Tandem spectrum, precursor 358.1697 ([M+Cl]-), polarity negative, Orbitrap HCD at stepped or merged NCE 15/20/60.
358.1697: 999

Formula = C17H26FN3O2
Precursor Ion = C17H26ClFN3O2-
